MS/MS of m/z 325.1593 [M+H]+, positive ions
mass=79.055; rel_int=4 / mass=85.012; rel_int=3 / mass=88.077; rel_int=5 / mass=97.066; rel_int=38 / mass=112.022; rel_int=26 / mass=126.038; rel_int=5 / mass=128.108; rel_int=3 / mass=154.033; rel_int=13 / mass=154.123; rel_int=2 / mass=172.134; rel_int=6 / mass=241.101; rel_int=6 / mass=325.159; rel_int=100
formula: C16H24N2O3S
fragments: 241.101 C11H17N2O2S+; 172.134 C9H18NO2+; 154.033 C7H8NOS+; 126.038 C6H8NS+; 112.022 C5H6NS+; 97.066 C6H9O+; 88.077 C4H10NO+; 79.055 C6H7+
smiles: Cc1ncsc1CCC(=O)N1CC(C)OC2(CCCOC2)C1
name: 3-(4-methyl-1,3-thiazol-5-yl)-1-{2-methyl-1,8-dioxa-4-azaspiro[5.5]undecan-4-yl}propan-1-one
instrument: Bruker timsTOF Pro 2
collision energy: 20/40/60 eV combined
ccs: 179.5
